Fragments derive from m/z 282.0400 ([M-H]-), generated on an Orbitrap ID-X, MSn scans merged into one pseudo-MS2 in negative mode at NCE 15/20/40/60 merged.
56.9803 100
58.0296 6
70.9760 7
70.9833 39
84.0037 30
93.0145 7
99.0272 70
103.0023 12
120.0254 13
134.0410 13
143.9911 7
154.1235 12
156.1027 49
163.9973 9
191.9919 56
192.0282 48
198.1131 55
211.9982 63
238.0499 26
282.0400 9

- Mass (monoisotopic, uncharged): 283.0479
- Candidate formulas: C10H10ClN5O3 (+0.2 ppm), C13H11F2NO2S (-2.0 ppm), C7H14Cl2F3N3O (+2.4 ppm), C5H13ClF3N5OS (-3.1 ppm), C9H14ClNO7 (+4.9 ppm); 20 CHNOPSFCl formulas within 5 ppm
- Elemental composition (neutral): C13H11F2NO2S
- Which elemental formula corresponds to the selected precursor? C13H10F2NO2S-
- Assign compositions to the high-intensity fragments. 238.0499 C12H10F2NS-, 93.0145 C6H2F-
- Unsaturation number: 8
- SMILES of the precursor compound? CC(C)(C(=O)O)c1csc(-c2cc(F)ccc2F)n1
- Substance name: 2-[2-(2,5-difluorophenyl)-1,3-thiazol-4-yl]-2-methylpropanoic acid
